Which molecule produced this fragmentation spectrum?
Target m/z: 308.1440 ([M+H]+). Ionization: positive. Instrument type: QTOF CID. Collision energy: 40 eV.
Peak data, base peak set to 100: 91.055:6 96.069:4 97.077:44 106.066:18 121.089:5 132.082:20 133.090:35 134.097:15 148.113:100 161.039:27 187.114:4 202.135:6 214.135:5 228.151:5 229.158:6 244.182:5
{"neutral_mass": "307.1354", "fragments": "148.113 C10H14N+, 133.090 C9H11N+, 132.082 C9H10N+, 106.066 C7H8N+, 97.077 C5H9N2+", "diagnostic_ions": "91.055 = benzyl/tropylium", "formula": "C15H21N3O2S", "smiles": "Cc1cnn(C)c1S(=O)(=O)N(C)c1cccc(C(C)C)c1"}
